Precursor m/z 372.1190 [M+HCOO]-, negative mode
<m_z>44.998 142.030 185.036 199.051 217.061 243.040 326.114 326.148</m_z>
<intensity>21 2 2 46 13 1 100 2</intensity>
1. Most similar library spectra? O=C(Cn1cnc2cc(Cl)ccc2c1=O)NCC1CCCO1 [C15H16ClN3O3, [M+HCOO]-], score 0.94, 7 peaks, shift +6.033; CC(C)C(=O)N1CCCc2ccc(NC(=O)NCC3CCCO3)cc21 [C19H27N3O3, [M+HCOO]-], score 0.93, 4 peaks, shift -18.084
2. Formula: C17H17N3O4
3. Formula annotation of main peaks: 326.114 C17H16N3O4-, 199.051 C11H7N2O2-
4. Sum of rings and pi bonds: 11
5. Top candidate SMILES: O=C(Cn1cnc2c(oc3ccccc32)c1=O)NC1CCOCC1
6. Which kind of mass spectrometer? Orbitrap ID-X
7. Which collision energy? 20% (normalized)
